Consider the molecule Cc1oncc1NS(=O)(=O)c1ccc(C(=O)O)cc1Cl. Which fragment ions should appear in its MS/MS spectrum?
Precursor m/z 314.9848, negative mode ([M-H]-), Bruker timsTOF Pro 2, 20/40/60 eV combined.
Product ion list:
+++, >30%	119.014 [C7H3O2-]	154.990 [C7H4ClO2-]	174.962 [C6H4ClO2S-]	218.952 [C7H4ClO4S-]
++, 5-30%	75.025 [C6H3-]	111.001 [C6H4Cl-]	170.985	218.015	270.995 [C10H8ClN2O3S-]	314.985 [C11H8ClN2O5S-]
+, <5%	126.995 [C6H4ClO-]	135.995	153.011	169.007	171.056	208.007
